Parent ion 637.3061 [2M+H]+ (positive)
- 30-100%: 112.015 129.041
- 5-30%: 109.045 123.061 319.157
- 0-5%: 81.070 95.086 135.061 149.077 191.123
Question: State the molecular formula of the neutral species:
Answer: C16H19FN4O2
Question: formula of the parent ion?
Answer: C32H39F2N8O4+
Question: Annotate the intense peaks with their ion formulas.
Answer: 129.041 C3H5N4O2+, 112.015 C3H2N3O2+, 109.045 C7H6F+
Question: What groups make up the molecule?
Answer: amide, benzene ring, aryl fluoride
Question: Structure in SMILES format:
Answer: O=C(NCC1(c2cccc(F)c2)CCCCC1)c1nc(=O)[nH][nH]1
Question: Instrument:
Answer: Bruker timsTOF Pro 2
Question: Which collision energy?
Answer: 60 eV
Question: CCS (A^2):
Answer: 254.5
